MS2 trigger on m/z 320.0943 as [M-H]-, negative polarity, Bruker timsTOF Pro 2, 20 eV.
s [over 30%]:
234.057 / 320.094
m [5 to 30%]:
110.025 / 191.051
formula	C16H16FNO5
fragments	234.057 C12H9FNO3-; 191.051 C11H8FO2-; 110.025 C5H4NO2-
smiles	CC(CC(=O)O)NC(=O)c1ccc(COc2ccc(F)cc2)o1
